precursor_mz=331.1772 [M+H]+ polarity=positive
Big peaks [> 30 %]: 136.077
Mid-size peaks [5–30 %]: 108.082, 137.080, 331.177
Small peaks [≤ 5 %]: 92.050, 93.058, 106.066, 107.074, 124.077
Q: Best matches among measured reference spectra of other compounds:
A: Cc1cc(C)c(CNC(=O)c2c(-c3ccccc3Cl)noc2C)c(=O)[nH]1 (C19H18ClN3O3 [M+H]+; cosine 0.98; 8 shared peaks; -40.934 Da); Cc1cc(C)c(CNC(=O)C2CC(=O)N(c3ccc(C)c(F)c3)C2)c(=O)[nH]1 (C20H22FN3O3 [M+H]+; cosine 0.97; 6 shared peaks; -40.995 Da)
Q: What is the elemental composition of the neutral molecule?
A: C17H22N4O3
Q: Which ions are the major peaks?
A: 136.077 C8H10NO+, 108.082 C7H10N+, 106.066 C7H8N+
Q: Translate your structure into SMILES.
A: Cc1ccc(CNC(=O)c2n[nH]c3c2CC(C)OC3C)c(=O)n1C
Q: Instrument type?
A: Bruker timsTOF Pro 2
Q: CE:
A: stepped 20/40/60 eV
Q: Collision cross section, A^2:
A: 183.4
